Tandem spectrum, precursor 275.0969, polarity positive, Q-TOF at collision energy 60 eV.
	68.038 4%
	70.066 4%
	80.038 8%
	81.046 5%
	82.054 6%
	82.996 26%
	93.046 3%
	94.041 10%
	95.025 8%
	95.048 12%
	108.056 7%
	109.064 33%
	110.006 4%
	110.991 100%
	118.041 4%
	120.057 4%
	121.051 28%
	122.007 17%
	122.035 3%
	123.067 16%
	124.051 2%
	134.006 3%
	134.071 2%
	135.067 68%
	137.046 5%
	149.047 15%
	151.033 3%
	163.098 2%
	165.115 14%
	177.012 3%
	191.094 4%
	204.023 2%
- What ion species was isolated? [M+H]+
- What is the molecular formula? C13H14N4OS
- Detected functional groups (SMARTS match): amide; pyrrolidine; thiophene; pyrimidine
- SMILES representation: O=C(Nc1cncnc1N1CCCC1)c1ccsc1
